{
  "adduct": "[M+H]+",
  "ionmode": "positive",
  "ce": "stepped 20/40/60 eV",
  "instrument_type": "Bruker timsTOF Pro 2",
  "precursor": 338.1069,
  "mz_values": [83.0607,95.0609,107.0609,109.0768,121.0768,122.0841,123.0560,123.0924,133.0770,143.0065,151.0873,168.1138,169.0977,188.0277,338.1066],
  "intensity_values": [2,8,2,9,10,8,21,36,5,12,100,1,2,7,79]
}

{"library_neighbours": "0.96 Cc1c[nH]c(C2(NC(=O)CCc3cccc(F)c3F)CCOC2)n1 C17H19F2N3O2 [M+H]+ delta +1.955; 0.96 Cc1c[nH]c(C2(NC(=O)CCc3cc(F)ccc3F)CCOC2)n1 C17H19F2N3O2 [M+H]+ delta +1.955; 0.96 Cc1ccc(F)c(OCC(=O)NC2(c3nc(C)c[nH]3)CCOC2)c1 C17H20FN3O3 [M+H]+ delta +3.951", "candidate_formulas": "C16H17ClFN3O2 (+0.9 ppm), C14H13F2N5O3 (+2.9 ppm), C14H16FN5O2S (-3.7 ppm), C12H13ClFN9 (+8.8 ppm); 71 CHNOPSFCl formulas within 10 ppm", "formula": "C16H17ClFN3O2", "precursor_ion": "C16H18ClFN3O2+", "smiles": "Cc1c[nH]c(C2(NC(=O)Cc3cccc(Cl)c3F)CCOC2)n1"}
